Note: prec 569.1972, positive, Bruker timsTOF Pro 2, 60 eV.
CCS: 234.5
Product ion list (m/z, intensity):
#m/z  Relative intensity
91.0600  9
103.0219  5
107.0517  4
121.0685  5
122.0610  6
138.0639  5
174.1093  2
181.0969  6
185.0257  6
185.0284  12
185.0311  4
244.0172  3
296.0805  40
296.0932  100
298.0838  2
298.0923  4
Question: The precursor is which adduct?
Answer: [2M+Na]+
Question: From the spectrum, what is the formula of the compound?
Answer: C12H19NO4S
Question: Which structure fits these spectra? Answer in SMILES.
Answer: CCC(CO)NS(=O)(=O)c1cc(C)ccc1OC
